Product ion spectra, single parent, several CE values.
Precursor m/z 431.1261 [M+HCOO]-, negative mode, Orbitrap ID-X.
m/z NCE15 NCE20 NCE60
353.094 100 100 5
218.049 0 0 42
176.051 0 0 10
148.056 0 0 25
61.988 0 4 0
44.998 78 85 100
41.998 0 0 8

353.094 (C19H14FN2O4-) is most intense at low collision energy but is overtaken by 44.998 (CHO2-) at high collision energy.
Composition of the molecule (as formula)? C20H19FN2O5. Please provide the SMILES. COC(=O)N1CCc2ccc(F)cc2C1C(=O)NCc1ccc2c(c1)OCO2.
